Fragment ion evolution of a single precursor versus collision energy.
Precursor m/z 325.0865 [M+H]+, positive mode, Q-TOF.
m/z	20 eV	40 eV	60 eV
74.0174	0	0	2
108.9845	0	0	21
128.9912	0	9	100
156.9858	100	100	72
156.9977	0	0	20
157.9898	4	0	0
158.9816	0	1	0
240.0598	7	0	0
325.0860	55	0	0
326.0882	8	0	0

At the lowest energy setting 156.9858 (C7H3ClFO+) is the base peak; at the highest, 128.9912 (C6H3ClF+) is.
Top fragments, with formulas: 156.9858 C7H3ClFO+, 128.9912 C6H3ClF+, 108.9845 C6H2Cl+. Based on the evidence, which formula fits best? C14H14ClFN4O2. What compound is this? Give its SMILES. n1(C2CCN(C(=O)c3ccc(F)cc3Cl)CC2)cn[nH]c1=O. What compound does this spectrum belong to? 4-[1-(2-chloro-4-fluorobenzoyl)piperidin-4-yl]-4,5-dihydro-1H-1,2,4-triazol-5-one.
